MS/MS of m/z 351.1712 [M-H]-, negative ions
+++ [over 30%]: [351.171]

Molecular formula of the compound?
C21H24N2O3
Parent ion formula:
C21H23N2O3-
Instrument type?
Orbitrap ID-X
Which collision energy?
20% (normalized)
